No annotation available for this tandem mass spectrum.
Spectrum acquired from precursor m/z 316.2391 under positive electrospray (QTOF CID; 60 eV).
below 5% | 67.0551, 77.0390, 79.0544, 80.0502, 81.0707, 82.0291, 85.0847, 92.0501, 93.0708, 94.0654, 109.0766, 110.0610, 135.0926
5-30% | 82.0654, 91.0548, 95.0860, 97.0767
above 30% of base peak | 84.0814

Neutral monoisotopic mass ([M+H]+): 316.2391 - 1.0073 = 315.2318 Da
Mass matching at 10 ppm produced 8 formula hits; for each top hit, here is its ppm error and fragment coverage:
C16H30FN3O2 -1.2 ppm, 89%
C19H29N3O +2.4 ppm, 98%
C17H34NO2P -2.8 ppm, 85%
C12H26FN9 +7.3 ppm, 98%
C16H33N3OS -8.3 ppm, 89%
Tied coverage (C19H29N3O / C12H26FN9). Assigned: C19H29N3O | +2.4 ppm | RDBE 7
Assigned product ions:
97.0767 C5H9N2+, loss of C14H21NO
95.0860 C7H11+, loss of C12H19N3O
91.0548 C7H7+, loss of C12H23N3O
84.0814 C5H10N+, loss of C14H20N2O; tetrahydropyridinium (piperidine type)
82.0654 C5H8N+, loss of C14H22N2O
Substructures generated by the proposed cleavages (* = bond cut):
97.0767 *n1nc(C)cc1C
95.0860 *C(C1CC1)C1CC1
84.0814 *C1CCCN(*)C1
82.0654 *C1CCCN(*)C1
Thus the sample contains 3,3-dicyclopropyl-1-[3-(3,5-dimethyl-1H-pyrazol-1-yl)piperidin-1-yl]propan-1-one (C19H29N3O), drawn as C1CCC(n2nc(C)cc2C)CN1C(=O)CC(C1CC1)C1CC1.
